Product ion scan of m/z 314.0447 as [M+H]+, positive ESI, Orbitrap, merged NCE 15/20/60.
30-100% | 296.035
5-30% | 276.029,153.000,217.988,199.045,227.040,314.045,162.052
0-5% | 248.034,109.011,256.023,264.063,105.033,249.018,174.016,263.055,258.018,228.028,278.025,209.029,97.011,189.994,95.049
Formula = C14H10F3NO2S
Smiles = Nc1cc(C(F)(F)F)ccc1Sc1ccccc1C(=O)O
